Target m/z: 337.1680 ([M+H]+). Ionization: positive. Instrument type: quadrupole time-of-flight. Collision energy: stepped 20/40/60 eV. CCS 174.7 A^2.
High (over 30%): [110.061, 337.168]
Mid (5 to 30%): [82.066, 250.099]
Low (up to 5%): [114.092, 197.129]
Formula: C16H21FN4O3
Smiles: O=C(NC1CC(=O)N(CCN2CCOCC2)C1)c1ccncc1F
Name: 3-fluoro-N-{1-[2-(morpholin-4-yl)ethyl]-5-oxopyrrolidin-3-yl}pyridine-4-carboxamide
